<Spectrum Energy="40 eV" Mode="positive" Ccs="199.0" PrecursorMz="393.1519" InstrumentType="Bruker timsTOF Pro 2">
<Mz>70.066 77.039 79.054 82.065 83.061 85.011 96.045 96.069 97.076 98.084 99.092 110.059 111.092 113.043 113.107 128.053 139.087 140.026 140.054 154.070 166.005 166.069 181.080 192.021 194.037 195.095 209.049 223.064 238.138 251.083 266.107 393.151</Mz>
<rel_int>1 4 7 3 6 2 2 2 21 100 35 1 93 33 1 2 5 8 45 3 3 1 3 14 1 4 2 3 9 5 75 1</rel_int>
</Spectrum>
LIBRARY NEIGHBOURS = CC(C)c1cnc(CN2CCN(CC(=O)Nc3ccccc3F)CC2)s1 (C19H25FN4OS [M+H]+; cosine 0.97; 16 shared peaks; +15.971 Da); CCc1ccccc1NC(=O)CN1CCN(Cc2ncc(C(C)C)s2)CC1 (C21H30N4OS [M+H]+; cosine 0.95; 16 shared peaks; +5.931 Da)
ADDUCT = [M+H]+
CANDIDATE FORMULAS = C19H25ClN4OS (+2.2 ppm), C14H30FO7PS (+3.1 ppm), C19H24F4O2S (+3.3 ppm), C27H20O3 (+8.6 ppm); 144 CHNOPSFCl formulas within 10 ppm
FORMULA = C19H25ClN4OS
FRAGMENTS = 266.107 C13H17ClN3O+, 140.054 C7H10NS+, 111.092 C6H11N2+, 99.092 C5H11N2+, 98.084 C5H10N2+
SMILES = CC(C)c1cnc(CN2CCN(CC(=O)Nc3ccccc3Cl)CC2)s1
